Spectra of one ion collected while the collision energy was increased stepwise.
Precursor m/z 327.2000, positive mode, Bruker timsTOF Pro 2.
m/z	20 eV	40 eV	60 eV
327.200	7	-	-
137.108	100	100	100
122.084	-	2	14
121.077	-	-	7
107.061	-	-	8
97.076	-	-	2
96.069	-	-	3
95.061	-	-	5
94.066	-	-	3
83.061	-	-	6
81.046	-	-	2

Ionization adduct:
[M+H]+
From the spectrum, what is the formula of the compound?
C16H24F2N4O
Deduced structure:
Cn1ccnc1C1N(C(=O)NC2CCC(F)(F)CC2)CC1(C)C
